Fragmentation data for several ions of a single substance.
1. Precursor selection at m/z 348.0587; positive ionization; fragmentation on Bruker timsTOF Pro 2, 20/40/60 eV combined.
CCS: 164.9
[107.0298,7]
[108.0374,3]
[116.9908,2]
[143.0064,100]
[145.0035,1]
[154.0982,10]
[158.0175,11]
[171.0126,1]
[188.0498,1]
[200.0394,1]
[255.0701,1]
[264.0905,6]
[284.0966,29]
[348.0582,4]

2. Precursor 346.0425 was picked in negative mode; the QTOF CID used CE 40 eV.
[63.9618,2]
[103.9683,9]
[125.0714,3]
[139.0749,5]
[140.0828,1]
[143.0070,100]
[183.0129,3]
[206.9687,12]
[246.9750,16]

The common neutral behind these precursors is 347.0514 from 348.0587 as [M+H]+, 347.0498 from 346.0425 as [M-H]-.
formula: C13H15ClFN3O3S
fragments: from the [M-H]- precursor, 206.9687 C7H5ClFO2S-; 143.0070 C7H5ClF-
smiles: CC(C)(C)c1nc(NS(=O)(=O)Cc2ccc(F)c(Cl)c2)no1
